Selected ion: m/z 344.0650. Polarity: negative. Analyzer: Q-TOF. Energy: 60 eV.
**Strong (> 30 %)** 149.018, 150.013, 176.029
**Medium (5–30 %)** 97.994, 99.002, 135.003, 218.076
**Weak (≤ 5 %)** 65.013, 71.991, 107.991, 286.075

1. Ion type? [M-H]-
2. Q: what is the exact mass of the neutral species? 345.0718
3. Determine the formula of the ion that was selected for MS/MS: C15H14N5OS2-
4. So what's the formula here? C15H15N5OS2
5. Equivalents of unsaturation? 11
6. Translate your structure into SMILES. O=C(Nc1nccs1)C1CCCN(c2ncnc3sccc23)C1
